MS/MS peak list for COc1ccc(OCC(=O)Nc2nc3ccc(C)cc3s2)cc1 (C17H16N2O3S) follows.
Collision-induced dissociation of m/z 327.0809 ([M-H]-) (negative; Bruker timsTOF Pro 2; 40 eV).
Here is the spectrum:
ProductMz	intensity	annotation
108.022	100	C6H4O2-
123.045	4	C7H7O2-
136.023	6	C7H6NS-
148.023	14	C8H6NS-
162.026	91	C8H6N2S-
163.033	57	C8H7N2S-
254.052	7	C14H10N2OS-
